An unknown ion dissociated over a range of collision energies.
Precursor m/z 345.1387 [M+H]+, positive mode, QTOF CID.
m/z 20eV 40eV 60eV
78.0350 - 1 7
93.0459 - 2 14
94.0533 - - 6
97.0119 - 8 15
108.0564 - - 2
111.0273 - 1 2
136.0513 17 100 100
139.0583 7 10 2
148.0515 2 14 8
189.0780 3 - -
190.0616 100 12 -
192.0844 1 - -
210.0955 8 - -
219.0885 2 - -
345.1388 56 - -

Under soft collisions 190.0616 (C9H8N3O2+) leads; under hard collisions 136.0513 (C6H6N3O+) leads.
Which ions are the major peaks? 190.0616 C9H8N3O2+; 148.0515 C7H6N3O+; 136.0513 C6H6N3O+. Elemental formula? C17H20N4O2S. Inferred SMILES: CC(C)(CNC(=O)CCn1nc2ccccn2c1=O)c1cccs1.
